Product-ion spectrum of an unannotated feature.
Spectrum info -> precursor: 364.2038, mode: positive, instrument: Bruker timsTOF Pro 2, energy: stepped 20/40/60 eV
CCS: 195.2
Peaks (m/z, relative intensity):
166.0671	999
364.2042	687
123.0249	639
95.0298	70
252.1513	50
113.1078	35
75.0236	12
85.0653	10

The [M+H]+ assignment implies a neutral mass of 364.2038 - 1.0073 = 363.1965 Da.
Of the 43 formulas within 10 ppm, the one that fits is C19H26FN3O3 (+1.9 ppm, RDBE 8).
What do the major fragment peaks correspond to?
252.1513 C13H19FN3O+, loss of C6H8O2
166.0671 C9H9FNO+, loss of C10H18N2O2
123.0249 C7H4FO+, loss of C12H23N3O2
113.1078 C6H13N2+, loss of C13H14FNO3
95.0298 C6H4F+, loss of C13H23N3O3
Portions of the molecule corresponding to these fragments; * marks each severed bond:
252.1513 *N1CCN(CCNC(=O)c2ccccc2F)CC1
166.0671 *CCNC(=O)c1ccccc1F
123.0249 *C(=O)c1ccccc1F
113.1078 *CCN1CCN(*)CC1
ID: O=C(NCCN1CCN(C(=O)C2CCCOC2)CC1)c1ccccc1F  FORMULA: C19H26FN3O3
